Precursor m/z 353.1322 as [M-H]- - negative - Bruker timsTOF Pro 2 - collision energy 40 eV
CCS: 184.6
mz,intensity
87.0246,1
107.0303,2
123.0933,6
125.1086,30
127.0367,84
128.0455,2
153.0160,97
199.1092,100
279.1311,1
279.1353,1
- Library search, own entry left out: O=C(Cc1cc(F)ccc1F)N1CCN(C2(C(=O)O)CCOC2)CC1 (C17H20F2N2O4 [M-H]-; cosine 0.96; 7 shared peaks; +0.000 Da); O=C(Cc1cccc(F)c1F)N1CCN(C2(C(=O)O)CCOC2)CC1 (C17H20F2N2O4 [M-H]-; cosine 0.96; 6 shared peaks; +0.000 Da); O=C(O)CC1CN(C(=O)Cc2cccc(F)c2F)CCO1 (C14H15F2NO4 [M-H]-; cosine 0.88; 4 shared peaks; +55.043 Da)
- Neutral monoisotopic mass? 354.1391
- What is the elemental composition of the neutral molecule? C17H20F2N2O4
- Best-matching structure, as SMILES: O=C(Cc1ccc(F)c(F)c1)N1CCN(C2(C(=O)O)CCOC2)CC1
